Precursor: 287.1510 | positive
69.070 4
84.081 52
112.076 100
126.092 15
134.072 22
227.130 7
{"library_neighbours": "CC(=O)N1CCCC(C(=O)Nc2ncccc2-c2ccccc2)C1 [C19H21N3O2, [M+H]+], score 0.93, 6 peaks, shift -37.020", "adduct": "[M+H]+", "neutral_mass": "286.1430", "formula": "C15H18N4O2", "precursor_ion": "C15H19N4O2+", "fragments": "227.130 C13H15N4+; 134.072 C7H8N3+; 126.092 C7H12NO+; 112.076 C6H10NO+; 84.081 C5H10N+", "diagnostic_ions": "84.081 = tetrahydropyridinium (piperidine type)", "smiles": "CC(=O)N1CCCC(C(=O)Nc2ccc3c[nH]nc3c2)C1", "name": "1-acetyl-N-(2H-indazol-6-yl)piperidine-3-carboxamide", "instrument": "Bruker timsTOF Pro 2", "collision_energy": "40 eV", "ccs": "170.7"}
